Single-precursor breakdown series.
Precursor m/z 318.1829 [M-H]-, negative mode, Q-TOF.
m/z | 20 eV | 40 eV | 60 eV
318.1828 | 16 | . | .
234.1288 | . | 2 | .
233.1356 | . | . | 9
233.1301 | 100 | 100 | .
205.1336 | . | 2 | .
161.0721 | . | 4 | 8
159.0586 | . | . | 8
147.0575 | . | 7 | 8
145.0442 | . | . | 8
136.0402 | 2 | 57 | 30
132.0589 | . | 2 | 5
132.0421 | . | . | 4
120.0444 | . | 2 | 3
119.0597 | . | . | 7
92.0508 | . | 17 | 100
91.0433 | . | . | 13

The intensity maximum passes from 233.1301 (C13H17N2O2-) at low energy to 92.0508 (C6H6N-) at high energy.
{"fragments": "233.1301 C13H17N2O2-, 92.0508 C6H6N-, 91.0433 C6H5N-", "formula": "C17H25N3O3", "smiles": "CC(C)NC(=O)Nc1cccc(C(=O)N2CCOCC2(C)C)c1", "name": "1-[3-(3,3-dimethylmorpholine-4-carbonyl)phenyl]-3-(propan-2-yl)urea"}
